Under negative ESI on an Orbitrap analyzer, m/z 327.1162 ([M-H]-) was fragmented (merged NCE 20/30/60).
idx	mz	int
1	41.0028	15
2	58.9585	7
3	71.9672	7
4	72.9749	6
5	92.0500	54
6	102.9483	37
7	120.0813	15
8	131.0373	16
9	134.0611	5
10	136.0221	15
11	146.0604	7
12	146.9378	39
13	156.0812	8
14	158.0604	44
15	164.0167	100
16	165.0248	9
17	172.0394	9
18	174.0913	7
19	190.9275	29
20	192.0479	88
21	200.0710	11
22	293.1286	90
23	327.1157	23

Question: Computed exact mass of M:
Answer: 328.1245
Question: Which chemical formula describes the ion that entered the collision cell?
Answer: C18H19N2O2S-
Question: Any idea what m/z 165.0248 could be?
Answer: C8H7NOS-
Question: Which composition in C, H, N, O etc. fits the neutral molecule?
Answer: C18H20N2O2S
Question: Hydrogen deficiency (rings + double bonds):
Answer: 10
Question: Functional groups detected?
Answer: amide, thioether, benzene ring
Question: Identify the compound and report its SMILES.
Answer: Cc1ccc(NC(=O)CSCC(=O)Nc2ccccc2)c(C)c1
